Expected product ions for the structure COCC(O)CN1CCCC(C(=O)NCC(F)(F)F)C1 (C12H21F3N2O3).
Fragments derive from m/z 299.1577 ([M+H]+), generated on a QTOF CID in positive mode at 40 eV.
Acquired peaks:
Strong (over 30%):
172.133 / 180.064 / 223.106
Medium (5 to 30%):
84.081 / 96.081 / 98.097 / 112.076 / 122.097 / 150.092 / 249.121 / 267.131
CCS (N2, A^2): 162.6
